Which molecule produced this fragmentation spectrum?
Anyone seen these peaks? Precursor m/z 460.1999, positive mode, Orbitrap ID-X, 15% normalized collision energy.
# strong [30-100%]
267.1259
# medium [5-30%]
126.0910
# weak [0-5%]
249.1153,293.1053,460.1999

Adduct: [M+H]+
Precursor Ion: C24H31ClN3O4+
Formula: C24H30ClN3O4
Smiles: CCOC(=O)c1c(C)[nH]c(C(=O)N2CCC(CC(=O)NCc3ccccc3Cl)CC2)c1C
